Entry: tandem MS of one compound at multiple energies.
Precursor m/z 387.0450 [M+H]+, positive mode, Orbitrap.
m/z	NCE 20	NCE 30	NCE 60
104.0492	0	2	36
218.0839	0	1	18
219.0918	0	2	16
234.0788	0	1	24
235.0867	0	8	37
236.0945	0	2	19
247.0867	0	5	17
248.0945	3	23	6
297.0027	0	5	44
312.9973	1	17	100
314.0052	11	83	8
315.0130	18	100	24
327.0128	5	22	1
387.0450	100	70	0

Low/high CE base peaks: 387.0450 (C17H16BrN4O2+) / 312.9973 (C15H10BrN2O+).
Dominant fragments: 327.0128 C16H12BrN2O+, 315.0130 C15H12BrN2O+, 314.0052 C15H11BrN2O+, 312.9973 C15H10BrN2O+, 297.0027 C15H10BrN2+, 248.0945 C16H12N2O+, 247.0867 C16H11N2O+, 236.0945 C15H12N2O+
Formula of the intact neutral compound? C17H15BrN4O2
Top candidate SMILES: NNC(=O)COc1ccc(Br)cc1-c1ccnn1-c1ccccc1
